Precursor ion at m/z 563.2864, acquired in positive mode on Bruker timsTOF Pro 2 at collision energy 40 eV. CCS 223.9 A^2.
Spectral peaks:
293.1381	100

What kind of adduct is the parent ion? [2M+Na]+. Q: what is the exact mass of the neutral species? 270.1481. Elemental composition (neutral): C15H18N4O. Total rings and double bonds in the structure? 9.
